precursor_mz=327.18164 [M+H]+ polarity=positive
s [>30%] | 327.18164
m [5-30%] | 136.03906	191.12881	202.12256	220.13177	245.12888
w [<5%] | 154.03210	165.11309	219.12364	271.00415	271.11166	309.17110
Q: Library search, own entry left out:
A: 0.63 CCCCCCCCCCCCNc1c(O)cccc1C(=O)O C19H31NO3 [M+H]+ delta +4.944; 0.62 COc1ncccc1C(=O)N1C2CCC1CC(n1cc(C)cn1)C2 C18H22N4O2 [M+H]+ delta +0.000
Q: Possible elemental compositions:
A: C18H22N4O2 (+0.3 ppm), C11H22N10S (-1.8 ppm), C13H25F3N4S (-2.6 ppm), C13H23ClN8 (+2.9 ppm), C15H23FN4O3 (-3.2 ppm); 17 CHNOPSFCl formulas within 5 ppm
Q: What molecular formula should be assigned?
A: C18H22N4O2
Q: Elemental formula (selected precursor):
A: C18H23N4O2+
Q: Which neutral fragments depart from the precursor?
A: H2O (water) to 309.17110
Q: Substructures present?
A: amide, benzene ring, pyrrolidine, pyrimidine
Q: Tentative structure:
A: Cc1cccc(OC(C)C(=O)Nc2cc(N3CCCC3)ncn2)c1
Q: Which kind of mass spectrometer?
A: Orbitrap ID-X
Q: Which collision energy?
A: NCE 20%
